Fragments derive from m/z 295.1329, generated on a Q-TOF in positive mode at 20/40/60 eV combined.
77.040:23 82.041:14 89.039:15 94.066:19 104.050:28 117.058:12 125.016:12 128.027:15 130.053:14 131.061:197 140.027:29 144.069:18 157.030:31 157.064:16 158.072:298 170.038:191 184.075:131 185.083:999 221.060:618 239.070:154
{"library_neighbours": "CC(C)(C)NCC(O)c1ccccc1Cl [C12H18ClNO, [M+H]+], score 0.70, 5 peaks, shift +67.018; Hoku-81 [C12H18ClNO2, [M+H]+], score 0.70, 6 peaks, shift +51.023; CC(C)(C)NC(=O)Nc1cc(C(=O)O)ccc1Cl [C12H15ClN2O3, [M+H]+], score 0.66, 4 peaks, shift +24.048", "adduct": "[M+H]+", "formula": "C14H19ClN4O", "diagnostic_ions": "77.040 = phenyl", "smiles": "CC(C)(C)n1ncnc1CNc1cc(CO)ccc1Cl"}
